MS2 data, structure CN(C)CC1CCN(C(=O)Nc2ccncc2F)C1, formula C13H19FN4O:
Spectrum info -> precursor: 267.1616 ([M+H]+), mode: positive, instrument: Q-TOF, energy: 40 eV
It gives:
82.0648 (5) = C5H8N+; 83.0493 (3) = C5H7O+; 84.0811 (68) = C5H10N+; 91.0293 (6) = C5H3N2+
98.0966 (4) = C6H12N+; 110.0599 (3) = C6H8NO+; 112.0758 (3) = C6H10NO+; 119.0242 (20) = C6H3N2O+
126.0920 (5) = C7H12NO+; 129.1401 (13) = C7H17N2+; 139.0310 (100) = C6H4FN2O+; 155.1189 (31) = C8H15N2O+
CCS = 159.0
